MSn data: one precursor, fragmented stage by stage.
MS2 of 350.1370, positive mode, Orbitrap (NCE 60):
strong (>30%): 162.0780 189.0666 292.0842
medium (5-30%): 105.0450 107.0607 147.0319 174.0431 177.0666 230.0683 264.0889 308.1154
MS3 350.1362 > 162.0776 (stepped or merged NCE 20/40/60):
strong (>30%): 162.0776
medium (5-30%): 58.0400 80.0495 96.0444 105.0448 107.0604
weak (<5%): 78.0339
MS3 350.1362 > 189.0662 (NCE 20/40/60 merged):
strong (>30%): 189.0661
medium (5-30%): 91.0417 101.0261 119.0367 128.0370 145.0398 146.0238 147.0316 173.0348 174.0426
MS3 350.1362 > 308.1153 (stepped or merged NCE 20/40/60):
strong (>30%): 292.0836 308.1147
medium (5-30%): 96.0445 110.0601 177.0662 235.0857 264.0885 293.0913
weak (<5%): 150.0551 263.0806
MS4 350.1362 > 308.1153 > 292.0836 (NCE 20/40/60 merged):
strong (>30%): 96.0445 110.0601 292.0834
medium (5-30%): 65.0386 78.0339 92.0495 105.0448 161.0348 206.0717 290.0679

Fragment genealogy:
C17H16N7O2+ -(C10H8N2O2)-> C7H8N5+
C17H16N7O2+ -(C7H7N5)-> C10H9N2O2+
C17H16N7O2+ -(CH2N2)-> C16H14N5O2+ -(CH4)-> C15H10N5O2+
In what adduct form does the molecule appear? [M+H]+
Candidate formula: C17H15N7O2
What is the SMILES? n1cnc(-n2nc(-c3ccccn3)nc2N)c2cc(OC)c(OC)cc12
